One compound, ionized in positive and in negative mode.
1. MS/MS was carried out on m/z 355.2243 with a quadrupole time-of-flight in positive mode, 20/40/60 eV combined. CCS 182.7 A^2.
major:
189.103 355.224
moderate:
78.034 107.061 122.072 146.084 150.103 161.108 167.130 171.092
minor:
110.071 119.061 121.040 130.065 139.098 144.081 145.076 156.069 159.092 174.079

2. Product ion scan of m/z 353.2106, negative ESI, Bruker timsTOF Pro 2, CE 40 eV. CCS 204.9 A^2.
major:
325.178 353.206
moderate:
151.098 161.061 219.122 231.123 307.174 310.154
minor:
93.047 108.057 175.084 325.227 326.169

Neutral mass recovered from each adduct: 354.2170 from 355.2243 as [M+H]+, 354.2179 from 353.2106 as [M-H]-.
{"formula": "C19H26N6O", "fragments": "from the [M-H]- precursor, 325.178 C17H21N6O-, 310.154 C16H18N6O-, 231.123 C12H15N4O-, 151.098 C7H11N4-, 93.047 C5H5N2-", "smiles": "CC1CN(c2ccccn2)CC1C(=O)NCc1nnc(C2CCC2)n1C"}
